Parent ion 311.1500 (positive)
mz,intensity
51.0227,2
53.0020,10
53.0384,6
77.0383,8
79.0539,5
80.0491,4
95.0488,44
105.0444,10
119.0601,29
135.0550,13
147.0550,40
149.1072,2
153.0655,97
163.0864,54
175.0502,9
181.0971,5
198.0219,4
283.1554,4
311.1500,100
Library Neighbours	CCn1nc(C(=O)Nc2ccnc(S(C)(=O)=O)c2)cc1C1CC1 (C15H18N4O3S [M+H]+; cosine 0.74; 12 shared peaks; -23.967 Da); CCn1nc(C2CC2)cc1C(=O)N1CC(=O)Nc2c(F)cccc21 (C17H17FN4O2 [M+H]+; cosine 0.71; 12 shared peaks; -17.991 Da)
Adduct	[M+H]+
Neutral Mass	310.1430
Formula	C17H18N4O2
Fragments	163.0864 C9H11N2O+, 147.0550 C8H7N2O+, 119.0601 C7H7N2+
Diagnostic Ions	77.0383 = phenyl
Smiles	CCn1nc(C2CC2)cc1C(=O)N1CC(=O)Nc2ccccc21
Name	4-(3-cyclopropyl-1-ethyl-1H-pyrazole-5-carbonyl)-1,2,3,4-tetrahydroquinoxalin-2-one
Instrument	Orbitrap ID-X
Collision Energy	merged NCE 20/30/45/60
